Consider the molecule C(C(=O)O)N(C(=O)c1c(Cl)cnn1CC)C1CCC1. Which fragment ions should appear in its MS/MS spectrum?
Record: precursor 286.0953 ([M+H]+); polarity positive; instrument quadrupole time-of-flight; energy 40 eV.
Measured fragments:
tall (>30%):
128.9855 [C4H2ClN2O+]
medium (5-30%):
158.0121 [C5H5ClN3O+] 103.0063 [C3H4ClN2+] 157.0167 [C6H6ClN2O+]
short (<5%):
131.0377 [C5H8ClN2+]
CCS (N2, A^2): 161.7
